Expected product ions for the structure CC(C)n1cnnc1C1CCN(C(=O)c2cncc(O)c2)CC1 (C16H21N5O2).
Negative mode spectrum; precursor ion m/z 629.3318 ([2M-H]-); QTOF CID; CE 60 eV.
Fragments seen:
272.115:999[C13H14N5O2-] 314.162:974[C16H20N5O2-] 149.035:68[C7H5N2O2-] 230.092:62 312.146:30
Ion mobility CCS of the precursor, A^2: 260.6
